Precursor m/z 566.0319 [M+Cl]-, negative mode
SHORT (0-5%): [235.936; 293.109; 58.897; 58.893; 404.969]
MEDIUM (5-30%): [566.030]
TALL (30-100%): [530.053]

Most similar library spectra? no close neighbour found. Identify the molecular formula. C21H21F3IN3O2. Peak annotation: 530.053 C21H20F3IN3O2-. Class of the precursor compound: Benzenoids > Benzene and substituted derivatives > Benzoic acids and derivatives. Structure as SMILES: c1(I)ccc(Nc2c(C(=O)N3CC(O)(C4CCCCN4)C3)ccc(F)c2F)c(F)c1. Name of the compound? Cobimetinib. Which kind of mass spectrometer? Orbitrap ID-X. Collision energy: NCE 15%.
